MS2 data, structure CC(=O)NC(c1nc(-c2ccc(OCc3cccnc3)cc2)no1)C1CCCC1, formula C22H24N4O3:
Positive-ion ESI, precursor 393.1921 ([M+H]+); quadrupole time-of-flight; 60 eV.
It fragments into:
    67.042	2.2
    79.055	9.2
    81.070	40.4
    92.050	17.1
    93.058	100.0
    98.097	87.8
Ion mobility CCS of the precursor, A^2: 192.2
